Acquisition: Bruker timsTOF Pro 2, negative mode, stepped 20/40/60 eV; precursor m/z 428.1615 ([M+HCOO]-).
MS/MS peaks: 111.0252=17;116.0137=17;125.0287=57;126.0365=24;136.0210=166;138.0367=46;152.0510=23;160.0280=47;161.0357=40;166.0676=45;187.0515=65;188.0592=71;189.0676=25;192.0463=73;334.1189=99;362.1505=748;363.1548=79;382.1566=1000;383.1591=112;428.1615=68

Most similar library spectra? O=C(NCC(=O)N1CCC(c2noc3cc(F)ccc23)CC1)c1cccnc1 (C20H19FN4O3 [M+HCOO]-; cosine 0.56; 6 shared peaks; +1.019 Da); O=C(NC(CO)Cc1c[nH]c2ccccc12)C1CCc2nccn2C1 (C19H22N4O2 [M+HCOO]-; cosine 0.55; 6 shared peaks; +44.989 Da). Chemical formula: C21H22FN3O3. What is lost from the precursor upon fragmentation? CH2O2 (formic acid from the adduct) to 382.1566. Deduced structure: O=C(CN1CCOc2cccc(F)c21)NCc1cccc(C(=O)NC2CC2)c1. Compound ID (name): N-cyclopropyl-3-{[2-(5-fluoro-3,4-dihydro-2H-1,4-benzoxazin-4-yl)acetamido]methyl}benzamide.
